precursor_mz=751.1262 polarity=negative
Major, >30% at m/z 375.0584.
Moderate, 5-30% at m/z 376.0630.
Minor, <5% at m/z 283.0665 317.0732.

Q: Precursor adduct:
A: [2M-H]-
Q: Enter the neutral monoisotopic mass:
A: 376.0664
Q: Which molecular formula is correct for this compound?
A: C16H16N4O3S2
Q: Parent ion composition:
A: C32H31N8O6S4-
Q: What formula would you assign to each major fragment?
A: 283.0665 C14H11N4OS-
Q: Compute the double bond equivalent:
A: 11
Q: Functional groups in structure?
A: amide; sulfone; benzene ring; imidazole; thiazole
Q: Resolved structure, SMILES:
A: Cc1nc2cc(C(=O)Nc3nccs3)ccc2n1C1CCS(=O)(=O)C1
Q: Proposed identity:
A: 1-(1,1-dioxo-1lambda6-thiolan-3-yl)-2-methyl-N-(1,3-thiazol-2-yl)-1H-1,3-benzodiazole-5-carboxamide
Q: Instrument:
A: Bruker timsTOF Pro 2
Q: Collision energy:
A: 60 eV
Q: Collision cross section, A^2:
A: 261.8
